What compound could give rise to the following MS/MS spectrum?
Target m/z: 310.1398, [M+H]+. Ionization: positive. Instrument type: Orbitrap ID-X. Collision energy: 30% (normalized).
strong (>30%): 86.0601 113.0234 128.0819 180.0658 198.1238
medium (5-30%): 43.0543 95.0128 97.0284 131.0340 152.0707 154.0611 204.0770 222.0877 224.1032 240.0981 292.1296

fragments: 198.1238 C9H16N3O2+, 128.0819 C5H10N3O+, 86.0601 C4H8NO+
formula: C14H19N3O5
groups: carboxylic acid, amide, morpholine
smiles: CC(C)c1nc(C2CN(C(=O)C3(C(=O)O)CC3)CCO2)no1
